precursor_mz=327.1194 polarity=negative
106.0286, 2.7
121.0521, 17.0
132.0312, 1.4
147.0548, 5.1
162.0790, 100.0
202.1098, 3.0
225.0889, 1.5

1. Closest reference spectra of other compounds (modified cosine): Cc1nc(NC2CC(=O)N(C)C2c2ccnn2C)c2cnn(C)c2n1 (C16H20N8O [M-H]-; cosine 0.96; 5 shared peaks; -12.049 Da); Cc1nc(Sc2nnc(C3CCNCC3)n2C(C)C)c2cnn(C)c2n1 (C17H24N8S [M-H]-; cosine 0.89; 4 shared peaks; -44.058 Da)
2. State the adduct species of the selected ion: [M-H]-
3. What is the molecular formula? C13H15F3N6O
4. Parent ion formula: C13H14F3N6O-
5. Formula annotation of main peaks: 202.1098 C10H12N5-; 162.0790 C7H8N5-
6. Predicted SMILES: Cc1nc(NC2CC(=O)N(CC(F)(F)F)C2)c2cnn(C)c2n1
7. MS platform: Bruker timsTOF Pro 2
8. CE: 40 eV
9. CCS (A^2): 175.1
